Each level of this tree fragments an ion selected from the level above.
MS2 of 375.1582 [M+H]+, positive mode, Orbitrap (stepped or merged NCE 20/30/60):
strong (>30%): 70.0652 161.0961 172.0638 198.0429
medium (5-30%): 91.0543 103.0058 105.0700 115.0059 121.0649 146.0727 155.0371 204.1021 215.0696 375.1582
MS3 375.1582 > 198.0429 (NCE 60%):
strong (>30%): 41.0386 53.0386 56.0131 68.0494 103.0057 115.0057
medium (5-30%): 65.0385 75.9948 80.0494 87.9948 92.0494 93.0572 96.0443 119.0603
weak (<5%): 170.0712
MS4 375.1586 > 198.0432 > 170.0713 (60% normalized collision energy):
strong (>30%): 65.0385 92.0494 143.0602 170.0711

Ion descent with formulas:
C19H24ClN4O2+ -(C11H15NO)-> C8H9ClN3O+
Best-fit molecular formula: C19H23ClN4O2. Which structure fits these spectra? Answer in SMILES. COc1ccccc1C1(CNC(=O)N2CCC(n3cc(Cl)cn3)C2)CC1.
